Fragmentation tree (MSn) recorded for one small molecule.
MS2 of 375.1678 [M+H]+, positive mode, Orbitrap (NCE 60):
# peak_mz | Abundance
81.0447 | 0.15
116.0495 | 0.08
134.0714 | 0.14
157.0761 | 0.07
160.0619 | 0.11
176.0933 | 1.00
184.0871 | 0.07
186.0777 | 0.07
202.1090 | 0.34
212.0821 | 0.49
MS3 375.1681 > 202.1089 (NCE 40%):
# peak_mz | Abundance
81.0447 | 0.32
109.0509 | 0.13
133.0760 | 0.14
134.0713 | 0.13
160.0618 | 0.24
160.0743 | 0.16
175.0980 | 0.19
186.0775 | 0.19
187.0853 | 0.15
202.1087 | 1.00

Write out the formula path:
C19H19N8O+ -(C9H7N3O)-> C10H12N5+
FORMULA	C19H18N8O
SMILES	Cc1nc2ncnn2c(N2CC(n3nc(-c4ccncc4)ccc3=O)C2)c1C
